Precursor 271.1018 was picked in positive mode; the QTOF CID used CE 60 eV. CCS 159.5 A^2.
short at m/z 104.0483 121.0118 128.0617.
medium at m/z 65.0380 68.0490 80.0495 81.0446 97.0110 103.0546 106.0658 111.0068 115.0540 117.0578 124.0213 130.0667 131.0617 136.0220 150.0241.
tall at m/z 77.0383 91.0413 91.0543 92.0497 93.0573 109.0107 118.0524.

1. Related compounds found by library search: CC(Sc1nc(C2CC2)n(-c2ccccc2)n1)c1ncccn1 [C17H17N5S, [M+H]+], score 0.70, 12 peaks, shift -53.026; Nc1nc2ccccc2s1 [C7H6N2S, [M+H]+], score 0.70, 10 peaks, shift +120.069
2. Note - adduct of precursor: [M+H]+
3. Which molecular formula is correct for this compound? C14H14N4S
4. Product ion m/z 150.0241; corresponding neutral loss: C7H9N2
5. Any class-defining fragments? 77.0383 = phenyl
6. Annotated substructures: nitrile, thioether, benzene ring
7. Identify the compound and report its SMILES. S(CCC#N)c1nc(C2CC2)n(-c2ccccc2)n1
